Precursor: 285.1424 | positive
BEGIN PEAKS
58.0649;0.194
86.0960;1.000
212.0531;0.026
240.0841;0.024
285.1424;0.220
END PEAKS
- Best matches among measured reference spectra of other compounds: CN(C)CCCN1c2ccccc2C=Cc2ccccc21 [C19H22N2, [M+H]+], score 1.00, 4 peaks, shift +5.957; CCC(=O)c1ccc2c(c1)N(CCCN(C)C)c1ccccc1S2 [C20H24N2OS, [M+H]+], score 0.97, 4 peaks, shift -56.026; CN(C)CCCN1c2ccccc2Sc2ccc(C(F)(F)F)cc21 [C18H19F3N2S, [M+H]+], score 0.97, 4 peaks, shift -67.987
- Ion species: [M+H]+
- Candidate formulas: C11H19F3N2O3 (+1.2 ppm), C17H20N2S (+1.4 ppm), C9H16N8O3 (+2.1 ppm), C9H24N4O2S2 (+3.7 ppm); 11 CHNOPSFCl formulas within 5 ppm
- Formula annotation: C17H20N2S
- Ontology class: Benzothiazines / Phenothiazines
- Which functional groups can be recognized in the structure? tertiary amine; aniline nitrogen; benzene ring
- Chemical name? promazine
- Give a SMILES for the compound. CN(C)CCCN1c2ccccc2Sc2ccccc21
- MS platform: Orbitrap ID-X
- Energy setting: NCE 20%
